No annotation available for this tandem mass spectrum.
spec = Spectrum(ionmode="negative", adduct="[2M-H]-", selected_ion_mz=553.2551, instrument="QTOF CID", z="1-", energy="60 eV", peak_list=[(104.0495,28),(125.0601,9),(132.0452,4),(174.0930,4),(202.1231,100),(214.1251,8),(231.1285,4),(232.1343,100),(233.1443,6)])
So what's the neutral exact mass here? 277.1314. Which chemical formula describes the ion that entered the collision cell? C30H37N2O8-. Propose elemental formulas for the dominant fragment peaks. 232.1343 C14H18NO2-, 231.1285 C14H17NO2-, 214.1251 C14H16NO-, 202.1231 C13H16NO-, 174.0930 C11H12NO-, 132.0452 C8H6NO-, 125.0601 C7H9O2-, 104.0495 C7H6N-. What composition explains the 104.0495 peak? C7H6N-. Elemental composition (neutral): C15H19NO4. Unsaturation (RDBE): 7. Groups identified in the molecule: carboxylic acid, amide, benzene ring. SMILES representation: O=C(CC1CCOCC1)NC(C(=O)O)c1ccccc1.
